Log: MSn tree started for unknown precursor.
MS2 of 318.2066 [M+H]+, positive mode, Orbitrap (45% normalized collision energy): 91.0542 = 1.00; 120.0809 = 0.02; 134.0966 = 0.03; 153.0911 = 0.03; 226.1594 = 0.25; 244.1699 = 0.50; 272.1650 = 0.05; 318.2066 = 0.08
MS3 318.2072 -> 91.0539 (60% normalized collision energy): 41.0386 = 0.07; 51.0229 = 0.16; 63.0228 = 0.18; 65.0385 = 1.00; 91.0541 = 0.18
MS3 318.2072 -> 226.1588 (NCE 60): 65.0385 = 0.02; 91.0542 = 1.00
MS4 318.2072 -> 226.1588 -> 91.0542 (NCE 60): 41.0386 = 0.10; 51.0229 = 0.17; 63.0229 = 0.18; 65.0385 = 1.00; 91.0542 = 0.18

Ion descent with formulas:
C19H28NO3+ -(C12H21NO3)-> C7H7+
C19H28NO3+ -(C3H8O3)-> C16H20N+ -(C9H13N)-> C7H7+
{"formula": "C19H27NO3", "smiles": "C12CCN(Cc3ccccc3)CC1(C(=O)OCC)CCC(O)C2", "name": "ethyl 2-benzyl-6-hydroxyoctahydro-8a(1H)-isoquinolinecarboxylate"}
